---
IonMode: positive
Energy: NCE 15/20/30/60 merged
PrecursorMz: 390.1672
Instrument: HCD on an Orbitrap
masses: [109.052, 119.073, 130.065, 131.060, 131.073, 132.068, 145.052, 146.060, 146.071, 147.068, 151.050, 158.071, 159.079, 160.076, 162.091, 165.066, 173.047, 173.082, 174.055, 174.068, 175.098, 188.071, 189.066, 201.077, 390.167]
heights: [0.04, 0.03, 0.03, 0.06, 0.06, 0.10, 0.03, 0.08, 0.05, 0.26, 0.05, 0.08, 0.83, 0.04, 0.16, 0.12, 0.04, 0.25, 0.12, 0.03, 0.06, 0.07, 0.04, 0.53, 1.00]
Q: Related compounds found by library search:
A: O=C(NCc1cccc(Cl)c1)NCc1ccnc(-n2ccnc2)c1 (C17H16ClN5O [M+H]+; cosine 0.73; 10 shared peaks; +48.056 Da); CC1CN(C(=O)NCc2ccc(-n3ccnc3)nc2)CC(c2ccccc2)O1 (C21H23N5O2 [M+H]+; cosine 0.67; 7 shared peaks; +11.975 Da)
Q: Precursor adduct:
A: [M+H]+
Q: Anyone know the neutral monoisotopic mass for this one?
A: 389.1600
Q: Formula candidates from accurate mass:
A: C20H19N7O2 (-0.3 ppm), C17H28NO7P (-1.1 ppm), C10H25F2N9OS2 (+2.0 ppm), C9H21F6N7O3 (-2.8 ppm); 52 CHNOPSFCl formulas within 5 ppm
Q: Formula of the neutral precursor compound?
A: C20H19N7O2
Q: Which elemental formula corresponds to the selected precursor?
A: C20H20N7O2+
Q: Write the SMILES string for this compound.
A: COc1ccc(-n2nnc(C(=O)NCc3ccnc(-n4ccnc4)c3)c2C)cc1
